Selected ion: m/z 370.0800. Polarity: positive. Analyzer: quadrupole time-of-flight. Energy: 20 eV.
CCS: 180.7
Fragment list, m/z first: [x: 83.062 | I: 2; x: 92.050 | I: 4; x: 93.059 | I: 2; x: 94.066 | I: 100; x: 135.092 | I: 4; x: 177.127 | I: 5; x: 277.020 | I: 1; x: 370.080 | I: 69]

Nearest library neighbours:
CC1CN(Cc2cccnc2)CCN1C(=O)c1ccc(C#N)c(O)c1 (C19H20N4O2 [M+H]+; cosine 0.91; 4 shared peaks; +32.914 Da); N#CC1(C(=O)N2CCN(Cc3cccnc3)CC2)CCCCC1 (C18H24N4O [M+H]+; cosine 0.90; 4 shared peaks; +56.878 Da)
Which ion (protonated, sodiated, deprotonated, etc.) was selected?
[M+H]+
Candidate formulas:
C14H13F6N3S (-1.9 ppm), C16H17ClFN3O2S (+3.6 ppm), C9H11F4N9OS (-4.4 ppm), C12H16FNO11 (+5.4 ppm); 141 CHNOPSFCl formulas within 10 ppm
What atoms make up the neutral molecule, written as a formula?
C16H17ClFN3O2S
Write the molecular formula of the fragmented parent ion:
C16H18ClFN3O2S+
2D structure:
O=S(=O)(c1cc(F)ccc1Cl)N1CCN(Cc2cccnc2)CC1
